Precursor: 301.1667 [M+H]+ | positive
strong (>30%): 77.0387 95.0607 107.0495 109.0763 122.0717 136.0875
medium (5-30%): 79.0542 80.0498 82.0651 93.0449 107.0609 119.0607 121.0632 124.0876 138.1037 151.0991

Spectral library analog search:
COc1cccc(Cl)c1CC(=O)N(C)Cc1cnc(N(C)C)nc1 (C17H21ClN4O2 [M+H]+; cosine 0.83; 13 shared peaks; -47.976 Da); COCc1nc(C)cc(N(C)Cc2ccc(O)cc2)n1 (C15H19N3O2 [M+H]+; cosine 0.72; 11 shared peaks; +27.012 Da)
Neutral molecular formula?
C16H20N4O2
Fingerprint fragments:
77.0387 = phenyl
Annotation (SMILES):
c1(N(C)C)ncc(CN(C)C(=O)Cc2ccccc2O)cn1
Which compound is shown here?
N-{[2-(dimethylamino)pyrimidin-5-yl]methyl}-2-(2-hydroxyphenyl)-N-methylacetamide
MS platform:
Bruker timsTOF Pro 2
CE:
60 eV
Collision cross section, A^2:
163.8
